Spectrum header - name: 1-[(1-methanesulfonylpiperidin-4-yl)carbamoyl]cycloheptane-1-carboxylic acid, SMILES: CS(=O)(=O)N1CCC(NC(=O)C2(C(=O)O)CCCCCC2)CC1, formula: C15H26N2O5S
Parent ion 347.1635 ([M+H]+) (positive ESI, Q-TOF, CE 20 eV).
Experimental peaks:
95.0858:7 123.0808:25 162.0586:21 179.0856:27 205.0649:37 235.0525:5 301.1586:100 303.1523:7 329.1532:57 347.1646:16
